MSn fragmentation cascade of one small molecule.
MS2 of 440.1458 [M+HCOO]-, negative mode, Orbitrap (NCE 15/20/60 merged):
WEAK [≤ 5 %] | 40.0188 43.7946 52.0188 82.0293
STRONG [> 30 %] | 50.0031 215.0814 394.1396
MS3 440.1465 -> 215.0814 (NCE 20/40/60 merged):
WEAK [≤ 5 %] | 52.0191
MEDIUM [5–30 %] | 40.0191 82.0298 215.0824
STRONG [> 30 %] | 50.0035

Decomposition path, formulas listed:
C22H22N3O7- -(C10H11NO5)-> C12H11N2O2-
1. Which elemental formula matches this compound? C21H21N3O5
2. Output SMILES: COc1cc(NC(=O)c2nn(-c3ccc(C)cc3)c(=O)cc2OC)cc(OC)c1
